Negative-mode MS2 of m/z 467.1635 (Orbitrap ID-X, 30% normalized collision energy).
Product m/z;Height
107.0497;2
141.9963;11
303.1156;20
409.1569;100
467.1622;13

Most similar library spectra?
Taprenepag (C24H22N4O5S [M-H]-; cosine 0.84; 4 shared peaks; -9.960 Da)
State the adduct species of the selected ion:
[M-H]-
MolecularFormula:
C25H28N2O5S
Anyone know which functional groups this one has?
carboxylic acid, sulfonamide, benzene ring, pyridine
Best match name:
Evatanepag
Can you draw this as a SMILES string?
CC(C)(C)c1ccc(CN(Cc2cccc(OCC(=O)O)c2)S(=O)(=O)c2cccnc2)cc1
